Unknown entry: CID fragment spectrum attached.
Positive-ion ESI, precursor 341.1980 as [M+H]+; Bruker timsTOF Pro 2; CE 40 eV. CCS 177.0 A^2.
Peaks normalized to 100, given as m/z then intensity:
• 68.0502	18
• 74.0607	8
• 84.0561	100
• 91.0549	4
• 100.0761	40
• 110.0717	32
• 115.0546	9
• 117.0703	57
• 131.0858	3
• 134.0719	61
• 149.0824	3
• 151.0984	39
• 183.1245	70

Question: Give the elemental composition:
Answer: C19H24N4O2
Question: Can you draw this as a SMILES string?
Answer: COC1CC(c2nc(C)n[nH]2)N(C(=O)CCC=Cc2ccccc2)C1
